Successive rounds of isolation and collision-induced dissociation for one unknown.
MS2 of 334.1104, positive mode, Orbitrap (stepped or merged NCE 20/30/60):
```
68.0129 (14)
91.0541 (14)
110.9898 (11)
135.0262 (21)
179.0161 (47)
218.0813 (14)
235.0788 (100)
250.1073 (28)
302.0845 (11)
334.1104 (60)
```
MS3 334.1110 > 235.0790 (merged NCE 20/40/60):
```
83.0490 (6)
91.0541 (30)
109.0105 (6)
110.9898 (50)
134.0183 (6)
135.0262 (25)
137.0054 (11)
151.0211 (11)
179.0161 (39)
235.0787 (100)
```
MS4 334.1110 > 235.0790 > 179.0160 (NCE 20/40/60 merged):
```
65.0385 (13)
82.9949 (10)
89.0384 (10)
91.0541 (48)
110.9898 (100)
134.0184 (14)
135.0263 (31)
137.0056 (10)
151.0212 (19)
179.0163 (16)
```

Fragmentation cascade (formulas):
C17H20NO4S+ -(C4H5NO2)-> C13H15O2S+ -(C4H8)-> C9H7O2S+
1. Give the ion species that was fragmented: [M+H]+
2. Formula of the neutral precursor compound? C17H19NO4S
3. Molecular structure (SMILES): COC(=O)C1=C(N)OC2=C(C(=O)CC(C)(C)C2)C1c1cccs1
